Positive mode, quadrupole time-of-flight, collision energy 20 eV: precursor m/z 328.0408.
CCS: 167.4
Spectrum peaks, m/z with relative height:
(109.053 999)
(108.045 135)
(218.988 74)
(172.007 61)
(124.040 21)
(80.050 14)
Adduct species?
[M+H]+
Give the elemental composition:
C14H14ClNO4S
Functional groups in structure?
phenol; methoxy; aniline nitrogen; sulfonamide; benzene ring; aryl chloride
Structural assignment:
COc1cc(C)c(Cl)cc1S(=O)(=O)Nc1ccccc1O
